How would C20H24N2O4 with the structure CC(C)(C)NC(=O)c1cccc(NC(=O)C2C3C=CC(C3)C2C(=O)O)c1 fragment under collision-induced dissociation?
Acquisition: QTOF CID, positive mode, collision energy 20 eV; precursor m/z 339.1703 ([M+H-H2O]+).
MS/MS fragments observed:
strong (>30%): 339.171 [C20H23N2O3+] 283.108 [C16H15N2O3+] 217.061 [C11H9N2O3+]
medium (5-30%): 273.124 [C15H17N2O3+] 266.082 [C16H12NO3+]
CCS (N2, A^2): 186.9
